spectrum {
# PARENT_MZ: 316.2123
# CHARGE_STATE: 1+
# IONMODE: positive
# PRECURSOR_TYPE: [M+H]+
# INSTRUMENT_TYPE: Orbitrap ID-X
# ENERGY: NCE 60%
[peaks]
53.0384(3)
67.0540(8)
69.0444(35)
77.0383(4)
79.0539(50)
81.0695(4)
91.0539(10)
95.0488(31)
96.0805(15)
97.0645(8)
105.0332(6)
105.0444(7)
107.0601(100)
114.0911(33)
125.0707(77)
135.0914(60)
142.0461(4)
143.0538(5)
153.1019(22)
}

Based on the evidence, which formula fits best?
C17H25N5O
Putative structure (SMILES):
OC1CC(Cn2cccn2)CC1NCc1cc(C2CCC2)[nH]n1
